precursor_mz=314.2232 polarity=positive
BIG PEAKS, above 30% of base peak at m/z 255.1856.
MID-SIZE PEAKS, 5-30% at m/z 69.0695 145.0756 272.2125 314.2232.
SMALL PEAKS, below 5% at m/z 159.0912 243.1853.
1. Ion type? [M+H]+
2. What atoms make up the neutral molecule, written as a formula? C19H27N3O
3. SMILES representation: CC(=O)NCCc1nc2ccccc2n1CCC1CCCCC1
4. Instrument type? Orbitrap ID-X
5. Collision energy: 45% (normalized)
